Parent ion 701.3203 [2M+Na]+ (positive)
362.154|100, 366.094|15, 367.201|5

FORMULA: C18H23F2NO3
RDBE: 7
INSTRUMENT: Bruker timsTOF Pro 2
COLLISION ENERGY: 40 eV
CCS: 262.3
